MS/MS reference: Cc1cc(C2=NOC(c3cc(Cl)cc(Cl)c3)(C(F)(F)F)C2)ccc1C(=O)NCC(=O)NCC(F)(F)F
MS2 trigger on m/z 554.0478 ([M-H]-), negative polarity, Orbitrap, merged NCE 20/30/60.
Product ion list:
65.9979/65 C3NO- | 68.9952/41 CF3- | 86.0041/25 | 95.0245/71 C4H3N2O- | 113.0151/82 | 115.0307/29 | 185.0344/27 | 211.0508/16 | 211.9664/100 | 213.0663/20 | 252.0768/32 | 254.0559/48 | 274.0616/23 | 347.9989/28 | 381.0190/37 | 424.0251/63 | 494.0280/44 C22H13Cl2F3N3O3- | 534.0403/90 C22H15Cl2F5N3O3- | 554.0464/87 C22H16Cl2F6N3O3-
